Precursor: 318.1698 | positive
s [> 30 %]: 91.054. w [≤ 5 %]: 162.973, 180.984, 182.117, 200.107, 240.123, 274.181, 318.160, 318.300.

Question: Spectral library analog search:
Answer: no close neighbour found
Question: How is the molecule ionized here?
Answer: [M+H]+
Question: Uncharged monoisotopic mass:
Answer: 317.1627
Question: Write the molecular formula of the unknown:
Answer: C18H23NO4
Question: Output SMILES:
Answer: O=C(O)C1CC(C2CCN(C(=O)OCc3ccccc3)CC2)C1
Question: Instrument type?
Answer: Orbitrap ID-X
Question: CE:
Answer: NCE 30
